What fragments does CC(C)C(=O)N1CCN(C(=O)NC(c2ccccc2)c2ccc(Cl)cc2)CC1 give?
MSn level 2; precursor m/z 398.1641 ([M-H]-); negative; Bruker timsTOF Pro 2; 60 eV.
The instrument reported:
mzs = { 86.062, 100.077, 102.035, 111.001, 126.092, 153.104, 155.118 };
intensities = { 100, 33, 49, 35, 7, 16, 3 };
Collision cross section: 206.5
